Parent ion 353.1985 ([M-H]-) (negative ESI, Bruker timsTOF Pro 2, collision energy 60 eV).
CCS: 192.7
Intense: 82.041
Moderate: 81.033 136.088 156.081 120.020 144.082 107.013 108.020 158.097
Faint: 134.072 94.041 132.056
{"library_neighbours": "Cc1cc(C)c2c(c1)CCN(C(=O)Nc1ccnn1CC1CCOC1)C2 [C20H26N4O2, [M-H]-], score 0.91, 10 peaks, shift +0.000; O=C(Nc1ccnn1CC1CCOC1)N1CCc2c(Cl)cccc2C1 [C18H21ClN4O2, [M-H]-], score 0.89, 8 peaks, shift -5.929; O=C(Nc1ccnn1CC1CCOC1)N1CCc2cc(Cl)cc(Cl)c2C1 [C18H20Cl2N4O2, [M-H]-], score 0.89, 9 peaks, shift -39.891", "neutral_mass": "354.2056", "candidate_formulas": "C20H26N4O2 (+0.6 ppm), C14H28F2N4O4 (-5.9 ppm), C15H32FN2O4P (-7.3 ppm), C12H27FN6O5 (+8.7 ppm); 38 CHNOPSFCl formulas within 10 ppm", "formula": "C20H26N4O2", "fragments": "156.081 C11H10N-; 144.082 C10H10N-; 136.088 C7H10N3-; 120.020 C5H2N3O-; 82.041 C3H4N3-", "smiles": "Cc1cc(C)c2c(c1)CN(C(=O)Nc1ccnn1CC1CCOC1)CC2"}
